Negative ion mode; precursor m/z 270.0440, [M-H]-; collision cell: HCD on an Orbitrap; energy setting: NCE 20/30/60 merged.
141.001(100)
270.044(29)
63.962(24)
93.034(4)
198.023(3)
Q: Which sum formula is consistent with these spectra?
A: C11H13NO5S
Q: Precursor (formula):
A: C11H12NO5S-
Q: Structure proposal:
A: O=C(O)C1CC(O)CN1S(=O)(=O)c1ccccc1
